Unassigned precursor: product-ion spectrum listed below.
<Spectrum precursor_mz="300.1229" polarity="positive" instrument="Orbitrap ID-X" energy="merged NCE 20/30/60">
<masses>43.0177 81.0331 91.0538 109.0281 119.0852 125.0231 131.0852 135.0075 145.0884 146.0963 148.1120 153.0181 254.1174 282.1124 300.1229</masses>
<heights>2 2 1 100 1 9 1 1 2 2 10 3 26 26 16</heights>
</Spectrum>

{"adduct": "[M+H]+", "neutral_losses": "H2O (water) to 282.1124, CH2O2 (formic acid (or H2O + CO)) to 254.1174", "formula": "C17H17NO4", "smiles": "O=C(O)Cc1occc1C(=O)N1CCc2ccccc2CC1"}
